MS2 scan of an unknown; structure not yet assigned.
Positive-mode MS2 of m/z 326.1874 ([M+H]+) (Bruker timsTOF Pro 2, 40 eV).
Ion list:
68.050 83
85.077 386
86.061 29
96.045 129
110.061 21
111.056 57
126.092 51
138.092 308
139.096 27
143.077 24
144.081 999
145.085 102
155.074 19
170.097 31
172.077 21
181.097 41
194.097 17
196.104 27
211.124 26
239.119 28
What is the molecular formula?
C19H23N3O2
Detected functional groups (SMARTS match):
amide; benzene ring; indole
Connectivity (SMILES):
c1(CNC(=O)Cc2c[nH]c3c(C)cccc23)oc(CCC)nc1C
